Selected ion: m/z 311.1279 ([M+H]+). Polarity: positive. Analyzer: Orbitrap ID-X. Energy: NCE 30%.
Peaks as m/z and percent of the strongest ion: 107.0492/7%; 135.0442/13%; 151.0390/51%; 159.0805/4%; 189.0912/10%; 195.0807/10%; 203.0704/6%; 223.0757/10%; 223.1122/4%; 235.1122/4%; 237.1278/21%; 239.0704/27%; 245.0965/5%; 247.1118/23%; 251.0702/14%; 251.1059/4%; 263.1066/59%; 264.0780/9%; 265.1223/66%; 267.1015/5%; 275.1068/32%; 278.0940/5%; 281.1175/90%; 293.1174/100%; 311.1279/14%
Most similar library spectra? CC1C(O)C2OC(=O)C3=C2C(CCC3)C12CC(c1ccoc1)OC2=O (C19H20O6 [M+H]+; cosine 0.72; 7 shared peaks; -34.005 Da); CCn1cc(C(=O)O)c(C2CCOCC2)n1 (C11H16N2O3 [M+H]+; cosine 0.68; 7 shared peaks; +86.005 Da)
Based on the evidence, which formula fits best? C19H18O4
Formula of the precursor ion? C19H19O4+
Exercise: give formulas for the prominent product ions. 293.1174 C19H17O3+, 281.1175 C18H17O3+, 265.1223 C18H17O2+, 263.1066 C18H15O2+, 151.0390 C8H7O3+
Neutral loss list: H2O (water) to 293.1174; CH2O (formaldehyde) to 281.1175
Chemical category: Phenanthrenes and derivatives / Phenanthrols
Suggested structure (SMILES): CC1Cc2ccc3c(c2C(O)C1)C(=O)c1cccc(O)c1C3O
Chemical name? 1,7,8-trihydroxy-3-methyl-2,3,4,7-tetrahydro-1H-benzo[a]anthracen-12-one
